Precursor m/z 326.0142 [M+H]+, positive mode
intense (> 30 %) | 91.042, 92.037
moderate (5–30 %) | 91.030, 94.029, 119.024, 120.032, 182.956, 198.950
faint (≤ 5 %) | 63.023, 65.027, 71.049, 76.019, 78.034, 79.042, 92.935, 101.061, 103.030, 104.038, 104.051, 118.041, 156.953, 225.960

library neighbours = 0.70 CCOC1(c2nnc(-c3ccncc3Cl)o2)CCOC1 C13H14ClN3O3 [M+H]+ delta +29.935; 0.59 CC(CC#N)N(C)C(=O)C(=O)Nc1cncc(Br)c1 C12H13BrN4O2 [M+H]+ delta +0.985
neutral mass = 325.0062
formula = C12H12BrN3O3
fragments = 120.032 C6H4N2O+, 119.024 C6H3N2O+, 92.037 C5H4N2+
smiles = COC1(c2nnc(-c3ccncc3Br)o2)CCOC1
instrument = Bruker timsTOF Pro 2
collision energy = 60 eV
ccs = 169.2
